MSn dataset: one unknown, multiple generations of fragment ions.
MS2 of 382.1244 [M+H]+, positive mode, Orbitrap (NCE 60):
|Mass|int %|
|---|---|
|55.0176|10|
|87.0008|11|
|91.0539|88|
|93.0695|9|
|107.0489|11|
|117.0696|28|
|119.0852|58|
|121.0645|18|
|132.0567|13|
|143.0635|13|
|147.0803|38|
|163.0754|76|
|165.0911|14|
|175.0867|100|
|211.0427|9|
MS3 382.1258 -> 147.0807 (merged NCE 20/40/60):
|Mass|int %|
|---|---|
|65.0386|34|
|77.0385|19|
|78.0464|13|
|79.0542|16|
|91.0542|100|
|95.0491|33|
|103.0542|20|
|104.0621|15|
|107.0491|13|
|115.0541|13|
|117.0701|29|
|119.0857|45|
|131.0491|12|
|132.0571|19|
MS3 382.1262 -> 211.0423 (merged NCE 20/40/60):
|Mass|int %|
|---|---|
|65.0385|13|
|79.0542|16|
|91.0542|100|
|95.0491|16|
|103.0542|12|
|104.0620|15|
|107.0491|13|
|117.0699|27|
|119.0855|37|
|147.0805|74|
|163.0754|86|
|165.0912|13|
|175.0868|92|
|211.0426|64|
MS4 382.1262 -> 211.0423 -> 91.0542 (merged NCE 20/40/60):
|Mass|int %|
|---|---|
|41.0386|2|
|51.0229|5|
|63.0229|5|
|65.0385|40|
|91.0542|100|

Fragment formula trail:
C17H24N3O3S2+ -(C7H13N3O2S2)-> C10H11O+
C17H24N3O3S2+ -(C7H13N3S)-> C10H11O3S+ -(C3H4O3S)-> C7H7+
formula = C17H23N3O3S2
smiles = C1(C)(C)Cc2cc(S(=O)(=O)NCc3nnc(C(C)(C)C)s3)ccc2O1
